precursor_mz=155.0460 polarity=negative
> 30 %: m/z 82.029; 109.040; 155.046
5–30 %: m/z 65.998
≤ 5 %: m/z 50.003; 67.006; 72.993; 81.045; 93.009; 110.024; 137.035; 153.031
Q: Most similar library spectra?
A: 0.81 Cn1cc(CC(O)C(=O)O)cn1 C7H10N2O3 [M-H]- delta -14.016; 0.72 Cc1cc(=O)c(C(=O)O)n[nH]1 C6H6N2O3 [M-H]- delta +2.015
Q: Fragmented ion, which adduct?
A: [M-H]-
Q: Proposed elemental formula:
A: C6H8N2O3
Q: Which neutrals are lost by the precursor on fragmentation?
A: CH2O2 (formic acid (or H2O + CO)) to 109.040
Q: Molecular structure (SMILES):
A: Cn1cc(C(O)C(=O)O)cn1
Q: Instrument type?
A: Orbitrap ID-X
Q: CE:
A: NCE 20/30/60 merged
